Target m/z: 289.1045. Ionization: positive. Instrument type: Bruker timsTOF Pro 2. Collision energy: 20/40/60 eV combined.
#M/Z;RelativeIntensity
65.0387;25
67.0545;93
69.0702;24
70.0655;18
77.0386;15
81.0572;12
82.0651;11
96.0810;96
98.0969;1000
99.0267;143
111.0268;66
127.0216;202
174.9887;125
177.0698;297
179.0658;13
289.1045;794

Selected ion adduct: [M+H]+
Molecular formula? C12H20N2O2S2
Which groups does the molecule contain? secondary amine, sulfonamide, piperidine, thiophene
Any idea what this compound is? 4,5-dimethyl-N-[(piperidin-4-yl)methyl]thiophene-2-sulfonamide
SMILES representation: Cc1cc(S(=O)(=O)NCC2CCNCC2)sc1C
